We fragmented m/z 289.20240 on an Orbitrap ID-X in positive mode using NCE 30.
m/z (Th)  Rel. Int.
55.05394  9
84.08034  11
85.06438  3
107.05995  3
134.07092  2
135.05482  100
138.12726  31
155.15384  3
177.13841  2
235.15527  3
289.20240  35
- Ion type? [M+H]+
- Molecular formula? C16H24N4O
- Key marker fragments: 84.08034 = tetrahydropyridinium (piperidine type)
- Proposed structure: O=C(CCc1cnccn1)NC1CCN(CC2CC2)CC1
